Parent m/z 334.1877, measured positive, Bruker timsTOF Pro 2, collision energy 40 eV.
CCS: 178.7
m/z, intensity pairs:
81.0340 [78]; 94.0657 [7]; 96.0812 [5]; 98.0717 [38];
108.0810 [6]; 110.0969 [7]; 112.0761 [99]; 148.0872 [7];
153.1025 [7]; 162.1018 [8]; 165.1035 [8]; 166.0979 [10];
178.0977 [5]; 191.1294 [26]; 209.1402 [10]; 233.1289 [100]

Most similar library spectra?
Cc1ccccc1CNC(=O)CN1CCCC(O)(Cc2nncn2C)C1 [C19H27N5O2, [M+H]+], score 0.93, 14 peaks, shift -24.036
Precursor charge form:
[M+H]+
What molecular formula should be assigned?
C16H23N5O3
MS2 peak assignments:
233.1289 C13H17N2O2+, 191.1294 C10H15N4+, 112.0761 C6H10NO+, 98.0717 C4H8N3+, 81.0340 C5H5O+
Structure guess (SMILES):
Cn1cnnc1CC1(O)CCCN(CC(=O)NCc2ccco2)C1
